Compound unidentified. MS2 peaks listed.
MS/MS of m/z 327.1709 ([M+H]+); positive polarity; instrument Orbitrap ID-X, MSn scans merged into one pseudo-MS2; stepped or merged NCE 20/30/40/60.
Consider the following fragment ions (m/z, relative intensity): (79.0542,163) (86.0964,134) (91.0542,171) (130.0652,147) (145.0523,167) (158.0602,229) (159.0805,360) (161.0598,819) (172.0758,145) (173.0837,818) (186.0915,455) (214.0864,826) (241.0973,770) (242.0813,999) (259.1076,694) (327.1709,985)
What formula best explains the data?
C19H22N2O3
Which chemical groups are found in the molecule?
amide; benzene ring
Inferred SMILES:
CC1Cc2cc(-c3cc(CC(=O)NC4CCCC4)no3)ccc2O1
Compound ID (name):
N-cyclopentyl-2-(5-(2-methyl-2,3-dihydrobenzofuran-5-yl)isoxazol-3-yl)acetamide
